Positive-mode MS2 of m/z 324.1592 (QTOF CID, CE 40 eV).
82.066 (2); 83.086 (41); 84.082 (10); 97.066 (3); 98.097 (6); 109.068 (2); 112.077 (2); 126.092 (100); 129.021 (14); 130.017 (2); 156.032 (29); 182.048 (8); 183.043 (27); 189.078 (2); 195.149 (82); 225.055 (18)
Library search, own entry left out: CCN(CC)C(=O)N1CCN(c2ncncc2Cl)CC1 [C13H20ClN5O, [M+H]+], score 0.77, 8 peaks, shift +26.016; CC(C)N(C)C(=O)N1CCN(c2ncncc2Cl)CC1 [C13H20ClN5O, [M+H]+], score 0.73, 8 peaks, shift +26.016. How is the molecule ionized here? [M+H]+. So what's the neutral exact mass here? 323.1513. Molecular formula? C15H22ClN5O. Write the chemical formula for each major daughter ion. 195.149 C11H19N2O+, 183.043 C7H8ClN4+, 156.032 C6H7ClN3+, 126.092 C7H12NO+, 83.086 C6H11+. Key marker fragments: 84.082 = tetrahydropyridinium (piperidine type). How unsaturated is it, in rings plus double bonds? 7. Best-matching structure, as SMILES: C1CN(C(=O)N2CCC(C)CC2)CCN1c1ncncc1Cl.
